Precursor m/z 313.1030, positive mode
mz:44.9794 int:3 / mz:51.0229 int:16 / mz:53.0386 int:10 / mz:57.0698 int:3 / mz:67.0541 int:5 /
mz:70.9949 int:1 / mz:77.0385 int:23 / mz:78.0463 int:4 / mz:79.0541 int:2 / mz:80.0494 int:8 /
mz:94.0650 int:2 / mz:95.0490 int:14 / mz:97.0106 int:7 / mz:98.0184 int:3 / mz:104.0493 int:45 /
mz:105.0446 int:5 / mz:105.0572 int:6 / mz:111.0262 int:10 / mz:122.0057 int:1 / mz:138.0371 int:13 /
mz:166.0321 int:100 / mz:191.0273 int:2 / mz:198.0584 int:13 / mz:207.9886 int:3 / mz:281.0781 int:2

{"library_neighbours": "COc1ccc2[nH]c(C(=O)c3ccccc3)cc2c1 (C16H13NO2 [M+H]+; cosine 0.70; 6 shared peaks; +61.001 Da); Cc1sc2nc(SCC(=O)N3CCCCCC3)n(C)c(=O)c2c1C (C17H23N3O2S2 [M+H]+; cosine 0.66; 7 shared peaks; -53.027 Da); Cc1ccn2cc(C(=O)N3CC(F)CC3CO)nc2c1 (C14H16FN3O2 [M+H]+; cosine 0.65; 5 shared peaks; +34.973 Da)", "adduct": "[M+H]+", "formula": "C14H20N2O2S2", "precursor_ion": "C14H21N2O2S2+", "fragments": "198.0584 C9H12NO2S+; 166.0321 C8H8NOS+; 138.0371 C7H8NS+", "diagnostic_ions": "57.0698 = butyl cation", "smiles": "CCCCNC(=S)Nc1sc2c(c1C(=O)OC)CCC2", "instrument": "Orbitrap ID-X, MSn scans merged into one pseudo-MS2", "collision_energy": "stepped or merged NCE 15/20/40/60"}
